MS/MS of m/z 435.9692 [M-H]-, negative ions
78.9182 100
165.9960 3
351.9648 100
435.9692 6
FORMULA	C18H16BrNO3S2
SMILES	c1ccsc1C(O)(CNC(=O)c1cc(OC)ccc1Br)c1ccsc1
INSTRUMENT	Orbitrap ID-X
COLLISION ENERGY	NCE 15%
